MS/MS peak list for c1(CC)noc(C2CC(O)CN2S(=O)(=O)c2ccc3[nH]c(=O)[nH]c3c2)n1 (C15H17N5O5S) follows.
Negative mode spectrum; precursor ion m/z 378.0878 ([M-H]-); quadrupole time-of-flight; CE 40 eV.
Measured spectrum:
data = [(132.0330, 100), (147.0199, 22, "C7H3N2O2-"), (148.0278, 49), (195.9946, 26), (197.0023, 14, "C7H5N2O3S-"), (254.0230, 3, "C9H8N3O4S-"), (280.0403, 7, "C11H10N3O4S-"), (378.0881, 5, "C15H16N5O5S-")]
CCS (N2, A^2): 180.3
